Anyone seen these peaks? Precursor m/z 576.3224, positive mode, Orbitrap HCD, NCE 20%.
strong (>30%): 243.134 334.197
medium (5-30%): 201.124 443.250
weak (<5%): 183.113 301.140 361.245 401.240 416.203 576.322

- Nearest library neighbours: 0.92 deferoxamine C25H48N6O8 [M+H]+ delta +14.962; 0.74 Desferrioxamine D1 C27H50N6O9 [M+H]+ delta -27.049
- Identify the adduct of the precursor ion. [M+H]+
- Neutral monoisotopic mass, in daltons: 575.3166
- Molecular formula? C25H45N5O10
- Major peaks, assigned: 443.250 C20H35N4O7+; 334.197 C14H28N3O6+; 243.134 C11H19N2O4+
- rdbe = 6
- What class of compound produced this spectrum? Fatty Acyls / Fatty amides
- Which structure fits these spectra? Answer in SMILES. CC(=O)N(O)CCCCCNC(=O)CCC(=O)N(O)CCCCCNC(=O)CCC(=O)N(O)CCCCC(=O)O
- Identify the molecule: MFO-1
